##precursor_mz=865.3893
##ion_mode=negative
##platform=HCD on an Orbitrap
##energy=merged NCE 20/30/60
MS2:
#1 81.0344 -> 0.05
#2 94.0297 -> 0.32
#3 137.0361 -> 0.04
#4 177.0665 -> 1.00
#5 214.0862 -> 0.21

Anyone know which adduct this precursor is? [M-H]-. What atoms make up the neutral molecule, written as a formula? C45H54N8O10. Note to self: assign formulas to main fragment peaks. 137.0361 C6H5N2O2-, 94.0297 C5H4NO-. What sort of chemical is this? Peptidomimetics / Depsipeptides. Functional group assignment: lactone, amide, lactam, ketone, aniline nitrogen, benzene ring, pyridine. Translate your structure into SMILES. CCC1NC(=O)C(NC(=O)c2ncccc2O)C(C)OC(=O)C(c2ccccc2)NC(=O)C2CC(=O)CCN2C(=O)C(Cc2ccc(N(C)C)cc2)N(C)C(=O)C2CCCN2C1=O. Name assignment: Pristinamycin IA. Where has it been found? Streptomyces pristinaespiralis, Streptomyces virginiae.
